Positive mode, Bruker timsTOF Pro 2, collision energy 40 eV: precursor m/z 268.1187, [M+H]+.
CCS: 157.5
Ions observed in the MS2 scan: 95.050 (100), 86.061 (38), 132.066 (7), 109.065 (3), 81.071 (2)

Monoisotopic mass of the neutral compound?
267.1107
Assign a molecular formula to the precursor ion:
C13H18NO5+
Note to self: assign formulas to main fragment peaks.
132.066 C5H10NO3+, 95.050 C6H7O+, 86.061 C4H8NO+
Deduce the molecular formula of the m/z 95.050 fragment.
C6H7O+
What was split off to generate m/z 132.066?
C8H8O2
What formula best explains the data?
C13H17NO5
DBE:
6
Which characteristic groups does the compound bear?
carboxylic acid; amide; morpholine; furan
Structure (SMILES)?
C(CC(=O)N1CCOC(C(=O)O)C1)c1ccc(C)o1
